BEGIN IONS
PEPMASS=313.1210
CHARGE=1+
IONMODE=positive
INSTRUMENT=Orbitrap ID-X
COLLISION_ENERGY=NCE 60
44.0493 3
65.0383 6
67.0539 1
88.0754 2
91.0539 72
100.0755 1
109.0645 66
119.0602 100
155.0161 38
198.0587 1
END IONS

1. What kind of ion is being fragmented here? [M+H]+
2. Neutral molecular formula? C14H20N2O4S
3. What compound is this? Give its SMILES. Cc1ccc(S(=O)(=O)N(C)CC(=O)N2CCOCC2)cc1
